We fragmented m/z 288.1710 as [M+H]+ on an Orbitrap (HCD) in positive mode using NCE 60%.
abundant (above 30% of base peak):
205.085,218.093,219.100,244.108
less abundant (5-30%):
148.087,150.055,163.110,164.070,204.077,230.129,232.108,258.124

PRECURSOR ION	C16H22N3O2+
FORMULA	C16H21N3O2
RDBE	8
SMILES	COc1ccc(-c2nnc3n2CCCCCC3)c(OC)c1
